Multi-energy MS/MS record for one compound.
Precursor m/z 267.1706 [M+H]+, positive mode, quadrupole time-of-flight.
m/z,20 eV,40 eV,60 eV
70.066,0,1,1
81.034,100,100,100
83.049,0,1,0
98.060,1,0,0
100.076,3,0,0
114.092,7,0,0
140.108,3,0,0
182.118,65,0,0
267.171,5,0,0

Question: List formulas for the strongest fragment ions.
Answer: 182.118 C10H16NO2+, 81.034 C5H5O+
Question: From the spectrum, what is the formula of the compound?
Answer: C14H22N2O3
Question: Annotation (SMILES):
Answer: CC(C)NC(=O)N(Cc1ccco1)CC1CCCO1
